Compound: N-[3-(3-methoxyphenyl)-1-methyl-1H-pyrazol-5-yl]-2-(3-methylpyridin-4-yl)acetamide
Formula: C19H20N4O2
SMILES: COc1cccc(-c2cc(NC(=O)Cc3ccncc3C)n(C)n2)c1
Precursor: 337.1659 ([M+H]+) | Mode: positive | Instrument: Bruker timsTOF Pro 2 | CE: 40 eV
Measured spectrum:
> 30 % at m/z 134.060 / 204.114 / 215.069 / 230.093.
5–30 % at m/z 83.024 / 106.066 / 107.073 / 108.081 / 187.078 / 189.091.
≤ 5 % at m/z 161.095 / 175.050.
